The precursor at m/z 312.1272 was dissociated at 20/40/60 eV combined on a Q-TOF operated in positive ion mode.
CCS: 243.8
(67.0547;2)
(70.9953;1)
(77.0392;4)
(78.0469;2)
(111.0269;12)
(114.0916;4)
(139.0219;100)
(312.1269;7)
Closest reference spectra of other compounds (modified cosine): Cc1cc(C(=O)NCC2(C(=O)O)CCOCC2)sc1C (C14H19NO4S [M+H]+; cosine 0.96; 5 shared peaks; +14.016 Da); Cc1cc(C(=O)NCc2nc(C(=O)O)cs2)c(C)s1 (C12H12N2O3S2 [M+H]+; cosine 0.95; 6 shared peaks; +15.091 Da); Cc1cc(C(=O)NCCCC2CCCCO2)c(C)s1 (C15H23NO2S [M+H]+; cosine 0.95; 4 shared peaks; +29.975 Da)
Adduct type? [M+H]+
Formula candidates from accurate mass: C12H22FNO5S (-1.1 ppm), C8H18F5N5S (-1.2 ppm), C15H21NO4S (+2.6 ppm); 35 CHNOPSFCl formulas within 10 ppm
What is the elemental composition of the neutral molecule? C15H21NO4S
Note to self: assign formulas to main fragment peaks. 139.0219 C7H7OS+; 114.0916 C6H12NO+; 111.0269 C6H7S+
Can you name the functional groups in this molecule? carboxylic acid; amide; thiophene
Which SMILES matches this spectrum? N(CCC(=O)O)(CC1CCCO1)C(=O)c1cc(C)sc1C
